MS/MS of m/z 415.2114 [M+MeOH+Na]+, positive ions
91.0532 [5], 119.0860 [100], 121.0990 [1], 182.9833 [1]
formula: C22H24N4O
fragments: 119.0860 C9H11+, 91.0532 C7H7+
groups: amide, benzene ring
smiles: Cc1ccccc1C1CC(N(C(=O)c2ccc3c(c2)nnn3C)C2CC2)C1
instrument: Bruker timsTOF Pro 2
collision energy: 40 eV
ccs: 201.8
